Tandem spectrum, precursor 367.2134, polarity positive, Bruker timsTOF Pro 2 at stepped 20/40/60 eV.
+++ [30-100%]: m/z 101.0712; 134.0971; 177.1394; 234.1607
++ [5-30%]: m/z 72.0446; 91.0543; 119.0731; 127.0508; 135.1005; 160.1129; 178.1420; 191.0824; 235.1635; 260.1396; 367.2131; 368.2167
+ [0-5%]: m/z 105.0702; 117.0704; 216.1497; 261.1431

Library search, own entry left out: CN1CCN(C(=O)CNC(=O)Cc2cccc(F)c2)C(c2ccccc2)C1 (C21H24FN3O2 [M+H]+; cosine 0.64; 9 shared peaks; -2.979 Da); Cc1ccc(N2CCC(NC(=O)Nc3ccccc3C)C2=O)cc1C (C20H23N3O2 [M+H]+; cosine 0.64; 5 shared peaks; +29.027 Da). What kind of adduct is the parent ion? [M+H]+. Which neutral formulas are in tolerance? C21H26N4O2 (+1.5 ppm), C14H31FN6S2 (+7.0 ppm), C14H31N4O5P (+8.0 ppm), C11H30N10S2 (-9.6 ppm); 42 CHNOPSFCl formulas within 10 ppm. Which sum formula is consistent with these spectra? C21H26N4O2. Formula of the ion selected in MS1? C21H27N4O2+. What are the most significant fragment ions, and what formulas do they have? 260.1396 C14H18N3O2+, 234.1607 C13H20N3O+, 177.1394 C11H17N2+, 134.0971 C9H12N+, 127.0508 C5H7N2O2+, 101.0712 C4H9N2O+, 91.0543 C7H7+, 72.0446 C3H6NO+. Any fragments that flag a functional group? 91.0543 = benzyl/tropylium. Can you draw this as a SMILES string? CN1CCN(C(=O)CNC(=O)NCc2ccccc2)C(c2ccccc2)C1.
